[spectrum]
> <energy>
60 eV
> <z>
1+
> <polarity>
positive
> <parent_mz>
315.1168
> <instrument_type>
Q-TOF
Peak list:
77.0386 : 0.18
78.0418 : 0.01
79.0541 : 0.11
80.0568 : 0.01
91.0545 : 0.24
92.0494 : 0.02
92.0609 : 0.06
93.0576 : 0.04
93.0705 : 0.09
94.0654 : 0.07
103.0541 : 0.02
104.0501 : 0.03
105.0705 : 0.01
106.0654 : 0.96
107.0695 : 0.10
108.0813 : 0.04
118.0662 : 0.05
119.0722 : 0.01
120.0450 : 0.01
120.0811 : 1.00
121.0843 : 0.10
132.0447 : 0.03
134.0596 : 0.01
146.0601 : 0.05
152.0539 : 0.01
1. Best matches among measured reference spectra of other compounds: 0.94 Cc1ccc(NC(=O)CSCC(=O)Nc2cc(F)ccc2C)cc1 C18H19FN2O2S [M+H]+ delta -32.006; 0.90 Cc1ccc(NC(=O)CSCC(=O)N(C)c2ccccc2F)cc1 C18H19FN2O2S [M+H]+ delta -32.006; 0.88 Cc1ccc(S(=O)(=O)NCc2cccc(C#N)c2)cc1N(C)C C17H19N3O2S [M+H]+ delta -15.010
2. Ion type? [M+H]+
3. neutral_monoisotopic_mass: 314.1089
4. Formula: C17H18N2O2S
5. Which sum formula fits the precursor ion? C17H19N2O2S+
6. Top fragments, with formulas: 120.0811 C8H10N+; 106.0654 C7H8N+; 91.0545 C7H7+; 79.0541 C6H7+; 77.0386 C6H5+
7. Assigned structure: Cc1ccc(NC(=O)CSCC(=O)Nc2ccccc2)cc1
8. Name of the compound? N-(4-methylphenyl)-2-{[(phenylcarbamoyl)methyl]sulfanyl}acetamide
